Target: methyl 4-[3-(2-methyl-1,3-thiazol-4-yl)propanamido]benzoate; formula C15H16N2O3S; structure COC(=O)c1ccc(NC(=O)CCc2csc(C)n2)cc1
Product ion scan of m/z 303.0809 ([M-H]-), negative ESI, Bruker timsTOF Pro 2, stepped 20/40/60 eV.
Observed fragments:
• 73.0124; 18
• 91.0430; 37
• 126.0384; 25
• 131.0367; 2
• 135.0325; 30
• 150.0560; 56
• 303.0813; 100
